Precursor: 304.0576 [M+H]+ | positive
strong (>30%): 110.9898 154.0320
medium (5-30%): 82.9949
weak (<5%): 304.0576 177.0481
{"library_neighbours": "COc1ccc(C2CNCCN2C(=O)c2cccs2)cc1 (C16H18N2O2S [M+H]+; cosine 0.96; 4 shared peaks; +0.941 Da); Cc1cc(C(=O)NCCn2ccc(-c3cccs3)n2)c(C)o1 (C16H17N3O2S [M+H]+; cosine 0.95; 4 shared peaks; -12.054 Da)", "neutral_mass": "303.0500", "formula": "C14H13N3OS2", "fragments": "154.0320 C7H8NOS+; 110.9898 C5H3OS+; 82.9949 C4H3S+", "smiles": "O=C(NCCn1ccc(-c2cccs2)n1)c1cccs1", "instrument": "Orbitrap ID-X, MSn scans merged into one pseudo-MS2", "collision_energy": "stepped or merged NCE 20/30/40/60"}
